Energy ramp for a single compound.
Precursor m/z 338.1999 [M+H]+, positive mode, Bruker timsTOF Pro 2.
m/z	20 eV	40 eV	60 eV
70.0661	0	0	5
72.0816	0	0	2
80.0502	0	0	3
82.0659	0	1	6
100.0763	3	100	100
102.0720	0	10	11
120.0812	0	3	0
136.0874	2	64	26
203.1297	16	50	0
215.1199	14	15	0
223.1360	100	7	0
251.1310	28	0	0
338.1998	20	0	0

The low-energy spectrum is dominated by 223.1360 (C11H16FN4+), the high-energy spectrum by 100.0763 (C5H10NO+).
fragments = 251.1310 C12H16FN4O+, 223.1360 C11H16FN4+, 215.1199 C10H16FN2O2+, 203.1297 C11H15N4+, 136.0874 C7H10N3+, 102.0720 C5H9FN+, 100.0763 C5H10NO+
formula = C16H24FN5O2
smiles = Cc1nnc(CN2CC(F)CC2C(=O)N2CCOCC2)n1C1CC1
name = 4-[(2S,4R)-1-[(4-cyclopropyl-5-methyl-4H-1,2,4-triazol-3-yl)methyl]-4-fluoropyrrolidine-2-carbonyl]morpholine
